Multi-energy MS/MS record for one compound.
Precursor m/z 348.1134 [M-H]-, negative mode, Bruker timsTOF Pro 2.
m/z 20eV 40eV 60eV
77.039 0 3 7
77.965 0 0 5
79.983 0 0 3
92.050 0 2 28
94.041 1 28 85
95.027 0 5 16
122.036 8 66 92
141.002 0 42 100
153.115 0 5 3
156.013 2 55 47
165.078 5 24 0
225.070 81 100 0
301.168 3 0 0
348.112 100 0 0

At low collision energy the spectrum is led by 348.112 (C15H18N5O3S-); at high energy, 141.002 (C6H5O2S-) takes over.
1. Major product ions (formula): 225.070 C10H13N2O2S-; 165.078 C7H9N4O-; 156.013 C6H6NO2S-; 141.002 C6H5O2S-; 122.036 C5H4N3O-; 94.041 C4H4N3-; 92.050 C6H6N-
2. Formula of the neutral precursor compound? C15H19N5O3S
3. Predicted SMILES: c1(S(=O)(=O)N2CCN(C(=O)CCc3nnc[nH]3)CC2)ccccc1
